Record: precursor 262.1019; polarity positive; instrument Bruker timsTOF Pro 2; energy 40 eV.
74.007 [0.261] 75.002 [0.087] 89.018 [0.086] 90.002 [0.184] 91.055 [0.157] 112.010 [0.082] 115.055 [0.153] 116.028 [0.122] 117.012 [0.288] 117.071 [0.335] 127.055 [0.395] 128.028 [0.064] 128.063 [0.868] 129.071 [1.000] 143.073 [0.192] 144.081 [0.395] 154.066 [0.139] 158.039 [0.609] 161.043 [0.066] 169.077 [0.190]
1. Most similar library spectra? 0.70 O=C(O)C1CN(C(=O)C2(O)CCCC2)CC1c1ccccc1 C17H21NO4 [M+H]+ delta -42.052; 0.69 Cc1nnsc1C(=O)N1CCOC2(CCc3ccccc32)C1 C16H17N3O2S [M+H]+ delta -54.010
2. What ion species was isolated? [M+H]+
3. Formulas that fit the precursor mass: C12H20ClNOS (-3.0 ppm), C13H15N3OS (+4.0 ppm), C5H11F4N7O (-5.7 ppm); 23 CHNOPSFCl formulas within 10 ppm
4. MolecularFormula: C13H15N3OS
5. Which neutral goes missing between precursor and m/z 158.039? C8H8
6. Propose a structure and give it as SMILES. n1sc(N2CC(O)CC2c2ccccc2)nc1C
